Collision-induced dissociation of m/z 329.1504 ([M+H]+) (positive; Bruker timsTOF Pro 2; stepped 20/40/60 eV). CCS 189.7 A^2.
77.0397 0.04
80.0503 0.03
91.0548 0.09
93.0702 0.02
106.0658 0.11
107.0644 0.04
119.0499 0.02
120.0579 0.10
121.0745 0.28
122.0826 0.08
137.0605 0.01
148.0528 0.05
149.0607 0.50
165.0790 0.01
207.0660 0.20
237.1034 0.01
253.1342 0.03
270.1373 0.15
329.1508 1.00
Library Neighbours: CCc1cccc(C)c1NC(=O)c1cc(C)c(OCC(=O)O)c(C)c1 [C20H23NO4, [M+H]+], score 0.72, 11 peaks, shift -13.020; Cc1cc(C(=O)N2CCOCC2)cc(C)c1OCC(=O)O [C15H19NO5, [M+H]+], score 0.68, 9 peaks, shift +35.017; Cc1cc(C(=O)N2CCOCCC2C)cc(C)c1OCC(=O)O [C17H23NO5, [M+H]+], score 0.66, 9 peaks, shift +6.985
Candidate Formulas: C12H26Cl2N4O2 (-0.5 ppm), C19H16N6 (-1.6 ppm), C18H20N2O4 (+2.5 ppm), C13H21ClN6O2 (+5.1 ppm); 51 CHNOPSFCl formulas within 10 ppm
Formula: C18H20N2O4
Diagnostic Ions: 77.0397 = phenyl
Name: 2-(2,6-dimethyl-4-{[1-(pyridin-3-yl)ethyl]carbamoyl}phenoxy)acetic acid
Smiles: OC(=O)COc1c(C)cc(C(=O)NC(C)c2cccnc2)cc1C
